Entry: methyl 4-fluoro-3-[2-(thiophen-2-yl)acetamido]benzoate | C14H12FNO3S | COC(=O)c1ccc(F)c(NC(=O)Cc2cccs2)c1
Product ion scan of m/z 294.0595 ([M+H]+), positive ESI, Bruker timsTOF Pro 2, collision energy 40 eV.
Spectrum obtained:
mz,intensity,formula
65.0382,91,
90.0334,51,C6H4N+
97.0109,999,C5H5S+
99.0069,62,
99.0268,367,C5H7S+
108.0248,79,C6H3FN+
110.0406,259,C6H5FN+
120.0450,104,C7H6NO+
136.0200,93,C7H3FNO+
138.0353,493,C7H5FNO+
164.0151,628,C8H3FNO2+
168.0460,324,C8H7FNO2+
172.0562,130,
183.0487,53,
201.0584,84,
262.0334,82,C13H9FNO2S+
